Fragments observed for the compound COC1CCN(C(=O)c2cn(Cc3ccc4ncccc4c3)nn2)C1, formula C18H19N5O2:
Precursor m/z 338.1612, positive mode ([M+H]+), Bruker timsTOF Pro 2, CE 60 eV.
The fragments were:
peaks = [(115.055, 0.31), (116.051, 0.14), (140.050, 0.03, "C10H6N+"), (141.058, 0.33, "C10H7N+"), (142.066, 1.00, "C10H8N+"), (154.066, 0.06)]
